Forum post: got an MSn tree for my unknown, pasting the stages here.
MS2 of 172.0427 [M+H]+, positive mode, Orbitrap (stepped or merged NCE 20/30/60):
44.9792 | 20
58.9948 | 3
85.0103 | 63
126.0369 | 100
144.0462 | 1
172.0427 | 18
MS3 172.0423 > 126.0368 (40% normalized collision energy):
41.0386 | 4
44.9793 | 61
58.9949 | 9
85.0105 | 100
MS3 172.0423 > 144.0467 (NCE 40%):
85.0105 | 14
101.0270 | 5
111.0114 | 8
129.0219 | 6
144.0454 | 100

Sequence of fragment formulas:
C7H10NO2S+ -(CH2O2)-> C6H8NS+
C7H10NO2S+ -(CO)-> C6H10NOS+
{"formula": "C7H9NO2S", "smiles": "Cc1nc(CC(=O)O)c(C)s1"}
